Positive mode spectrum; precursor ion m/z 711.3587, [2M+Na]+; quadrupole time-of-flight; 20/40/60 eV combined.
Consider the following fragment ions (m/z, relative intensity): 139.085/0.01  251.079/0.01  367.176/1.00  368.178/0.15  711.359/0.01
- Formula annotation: C18H24N4O3
- Predicted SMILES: CC(C)c1cccc(-n2cc(O)c(C(=O)NCCC(=O)N(C)C)n2)c1
